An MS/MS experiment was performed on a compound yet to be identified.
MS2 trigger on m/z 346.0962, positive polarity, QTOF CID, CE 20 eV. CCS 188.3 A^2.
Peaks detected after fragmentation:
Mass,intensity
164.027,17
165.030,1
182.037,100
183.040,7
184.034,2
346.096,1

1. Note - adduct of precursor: [M+H]+
2. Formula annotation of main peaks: 182.037 C9H9ClNO+; 164.027 C9H7ClN+
3. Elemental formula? C17H16ClN3O3
4. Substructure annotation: amide, lactam, aniline nitrogen, benzene ring, aryl chloride
5. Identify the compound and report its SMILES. CCNc1ccc(Cl)cc1C(=O)Nc1ccc2c(c1)OCC(=O)N2
6. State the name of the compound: 5-chloro-2-(ethylamino)-N-(3-oxo-3,4-dihydro-2H-1,4-benzoxazin-7-yl)benzamide
